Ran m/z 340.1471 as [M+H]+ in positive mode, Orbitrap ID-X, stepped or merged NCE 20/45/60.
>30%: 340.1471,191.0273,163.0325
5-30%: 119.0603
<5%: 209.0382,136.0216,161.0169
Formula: C19H21N3OS
Groups: amide, aniline nitrogen, benzene ring, pyridine, thiophene
Smiles: Cc1ccc2c(N)c(C(=O)Nc3ccc(C(C)(C)C)cc3)sc2n1
